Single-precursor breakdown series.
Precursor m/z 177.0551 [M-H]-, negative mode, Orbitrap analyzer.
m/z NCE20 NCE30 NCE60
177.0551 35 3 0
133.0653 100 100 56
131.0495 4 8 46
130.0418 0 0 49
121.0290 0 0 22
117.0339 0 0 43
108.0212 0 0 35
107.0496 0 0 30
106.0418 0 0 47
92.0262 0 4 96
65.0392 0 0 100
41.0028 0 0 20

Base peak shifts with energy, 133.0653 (C9H9O-) first, then 65.0392 (C5H5-) at the top of the ramp.
Peak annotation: 133.0653 C9H9O-, 131.0495 C9H7O-, 130.0418 C9H6O-, 117.0339 C8H5O-, 107.0496 C7H7O-, 106.0418 C7H6O-, 92.0262 C6H4O-, 65.0392 C5H5-
What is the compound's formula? C10H10O3
Proposed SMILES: O=C(O)C1CC1c1cccc(O)c1
